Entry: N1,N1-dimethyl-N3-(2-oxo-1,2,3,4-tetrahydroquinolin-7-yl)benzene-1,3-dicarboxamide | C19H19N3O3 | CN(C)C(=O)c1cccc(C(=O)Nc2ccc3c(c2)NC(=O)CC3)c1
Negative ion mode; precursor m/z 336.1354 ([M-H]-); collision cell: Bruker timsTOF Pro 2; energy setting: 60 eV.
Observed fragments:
187.051, 100 [C10H7N2O2-] | 144.046, 41 [C9H6NO-] | 185.036, 39 | 157.041, 36 [C9H5N2O-] |
159.057, 32 [C9H7N2O-] | 119.062, 31 [C7H7N2-] | 169.041, 19 [C10H5N2O-] | 142.030, 17 [C9H4NO-] |
172.028, 9 [C9H4N2O2-] | 116.051, 7 [C8H6N-] | 148.077, 7 [C9H10NO-] | 144.034, 6 [C8H4N2O-] |
160.041, 3 [C9H6NO2-] | 120.045, 3 [C7H6NO-] | 118.030, 3 [C7H4NO-] | 161.072, 3 [C9H9N2O-]
